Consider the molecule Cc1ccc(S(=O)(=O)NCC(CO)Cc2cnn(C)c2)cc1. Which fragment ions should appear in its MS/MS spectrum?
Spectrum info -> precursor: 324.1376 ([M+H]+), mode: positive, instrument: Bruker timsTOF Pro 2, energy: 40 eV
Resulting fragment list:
mz_array = [155.0163,135.0920,133.0764,123.0921,121.0763,95.0609,94.0655,91.0547]
intensity_array = [181,193,64,260,75,1000,71,988]
assignment = ["C7H7O2S+","C8H11N2+","C8H9N2+","C7H11N2+","C7H9N2+","C5H7N2+","C6H8N+","C7H7+"]
Collision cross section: 175.1
